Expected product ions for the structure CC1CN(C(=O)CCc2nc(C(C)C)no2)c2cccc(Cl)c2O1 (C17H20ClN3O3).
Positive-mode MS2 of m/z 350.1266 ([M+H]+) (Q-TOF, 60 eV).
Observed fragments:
strong (>30%): 154.006 [C7H5ClNO+] 182.037 [C9H9ClNO+]
medium (5-30%): 69.009 [C2HN2O+] 99.000 [C5H4Cl+] 120.045 [C7H6NO+] 126.995 [C6H4ClO+] 146.060 [C9H8NO+] 149.084 167.013 168.022 [C8H7ClNO+] 170.001 [C7H5ClNO2+] 184.053 [C9H11ClNO+]
